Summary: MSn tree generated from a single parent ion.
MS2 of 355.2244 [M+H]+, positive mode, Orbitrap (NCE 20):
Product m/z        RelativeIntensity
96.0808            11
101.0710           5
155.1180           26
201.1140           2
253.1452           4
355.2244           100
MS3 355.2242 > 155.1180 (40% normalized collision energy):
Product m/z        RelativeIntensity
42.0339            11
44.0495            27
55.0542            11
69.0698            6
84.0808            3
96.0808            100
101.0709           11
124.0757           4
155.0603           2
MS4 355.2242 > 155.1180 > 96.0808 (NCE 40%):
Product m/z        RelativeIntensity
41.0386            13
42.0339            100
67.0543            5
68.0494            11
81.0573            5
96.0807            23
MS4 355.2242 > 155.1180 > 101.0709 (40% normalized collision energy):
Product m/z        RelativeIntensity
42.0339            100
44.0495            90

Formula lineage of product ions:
C19H27N6O+ -(C11H12N4)-> C8H15N2O+ -(C2H5NO)-> C6H10N+
C19H27N6O+ -(C11H12N4)-> C8H15N2O+ -(C4H6)-> C4H9N2O+
Elemental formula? C19H26N6O. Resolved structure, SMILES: CCc1cc(NC2CCN(CC(=O)NC)CC2)nc(-c2ccncc2)n1.
